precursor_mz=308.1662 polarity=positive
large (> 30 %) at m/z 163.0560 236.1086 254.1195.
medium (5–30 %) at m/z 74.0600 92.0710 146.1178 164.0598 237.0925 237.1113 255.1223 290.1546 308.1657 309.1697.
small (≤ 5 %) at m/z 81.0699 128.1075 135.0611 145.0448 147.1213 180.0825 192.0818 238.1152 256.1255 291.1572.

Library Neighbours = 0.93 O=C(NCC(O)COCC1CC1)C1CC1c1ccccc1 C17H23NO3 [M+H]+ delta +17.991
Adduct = [M+H]+
Formula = C17H22FNO3
Fragments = 254.1195 C13H17FNO3+; 236.1086 C13H15FNO2+; 163.0560 C10H8FO+
Smiles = O=C(NCC(O)COCC1CC1)C1CC1c1cccc(F)c1
Name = N-[3-(cyclopropylmethoxy)-2-hydroxypropyl]-2-(3-fluorophenyl)cyclopropane-1-carboxamide
Instrument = Bruker timsTOF Pro 2
Collision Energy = 20 eV
Ccs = 176.7
